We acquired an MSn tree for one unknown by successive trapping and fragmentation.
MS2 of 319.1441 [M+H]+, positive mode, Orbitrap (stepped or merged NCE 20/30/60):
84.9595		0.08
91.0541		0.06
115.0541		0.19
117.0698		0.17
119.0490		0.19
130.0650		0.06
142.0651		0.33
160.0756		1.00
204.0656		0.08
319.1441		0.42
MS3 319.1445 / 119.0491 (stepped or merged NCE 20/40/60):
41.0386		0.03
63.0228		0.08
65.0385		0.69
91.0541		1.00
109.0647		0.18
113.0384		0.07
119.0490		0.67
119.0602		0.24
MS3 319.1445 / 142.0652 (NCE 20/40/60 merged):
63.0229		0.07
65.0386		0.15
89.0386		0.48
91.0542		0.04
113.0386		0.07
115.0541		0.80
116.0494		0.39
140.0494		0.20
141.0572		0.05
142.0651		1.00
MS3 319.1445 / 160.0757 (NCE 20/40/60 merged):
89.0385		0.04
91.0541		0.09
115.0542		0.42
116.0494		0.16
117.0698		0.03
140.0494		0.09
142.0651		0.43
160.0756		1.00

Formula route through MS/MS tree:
C20H19N2O2+, minus C10H11NO2 gives C10H8N+
C20H19N2O2+, minus C10H9NO gives C10H10NO+
formula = C20H18N2O2
smiles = Cc1ccc(-c2cc(C(=O)N3CCc4ccccc4C3)no2)cc1
